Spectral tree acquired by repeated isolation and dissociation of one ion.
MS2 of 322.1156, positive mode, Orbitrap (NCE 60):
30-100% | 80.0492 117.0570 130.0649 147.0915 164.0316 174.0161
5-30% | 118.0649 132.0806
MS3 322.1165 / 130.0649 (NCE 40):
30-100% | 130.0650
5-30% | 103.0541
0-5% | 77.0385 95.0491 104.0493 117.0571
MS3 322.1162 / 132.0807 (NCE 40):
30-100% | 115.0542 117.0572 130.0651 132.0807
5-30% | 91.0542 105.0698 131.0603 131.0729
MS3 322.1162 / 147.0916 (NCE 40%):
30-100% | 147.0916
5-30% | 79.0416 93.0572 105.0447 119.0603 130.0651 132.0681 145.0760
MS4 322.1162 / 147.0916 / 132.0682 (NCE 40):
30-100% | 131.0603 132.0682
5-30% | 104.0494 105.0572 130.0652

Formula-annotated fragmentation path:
C16H15F3N3O+, minus C7H7F3N2O gives C9H8N+
C16H15F3N3O+, minus C7H5F3N2O gives C9H10N+
C16H15F3N3O+, minus C7H4F3NO gives C9H11N2+, minus CH3 gives C8H8N2+
adduct: [M+H]+
formula: C16H14F3N3O
smiles: O=C(c1ccc(C(F)(F)F)nc1)N1CCCC1c1cccnc1
